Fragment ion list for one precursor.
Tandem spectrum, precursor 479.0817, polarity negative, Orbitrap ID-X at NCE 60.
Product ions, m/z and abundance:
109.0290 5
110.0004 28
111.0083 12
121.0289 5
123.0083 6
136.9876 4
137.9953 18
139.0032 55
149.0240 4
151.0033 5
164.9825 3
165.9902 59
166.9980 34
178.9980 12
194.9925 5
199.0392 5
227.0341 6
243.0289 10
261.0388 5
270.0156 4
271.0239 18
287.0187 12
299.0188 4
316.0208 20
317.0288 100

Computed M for [M-H]-: 479.0817 + 1.0073 = 480.0890
Filtering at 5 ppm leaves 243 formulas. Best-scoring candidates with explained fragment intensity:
C22H21FO9S -0.1 ppm, 100%
C18H12N10O7 -0.1 ppm, 100%
C16H14F2N10O4S +0.3 ppm, 100%
C12H19F3N6O9S +0.7 ppm, 97%
C21H20O13 -2.9 ppm, 100%
Parsimony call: C21H20O13 (-2.9 ppm, RDBE 12) beats C18H12N10O7, which covers the fragments equally but needs more heteroatom kinds.
Fragment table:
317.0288 C15H9O8-, loss of an anhydrohexose (C6H10O5)
316.0208 C15H8O8-, loss of C6H11O5
287.0187 C14H7O7-, loss of C7H12O6
271.0239 C14H7O6-, loss of C7H12O7
178.9980 C8H3O5-, loss of C13H16O8
111.0083 C5H3O3-, loss of C16H16O10
110.0004 C5H2O3-, loss of C16H17O10
Natural-product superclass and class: Shikimates and Phenylpropanoids / Flavonoids
From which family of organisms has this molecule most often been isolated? Asteraceae
Structure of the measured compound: Quercetagitrin, C21H20O13, O=c1c(O)c(-c2ccc(O)c(O)c2)oc2cc(OC3OC(CO)C(O)C(O)C3O)c(O)c(O)c12.
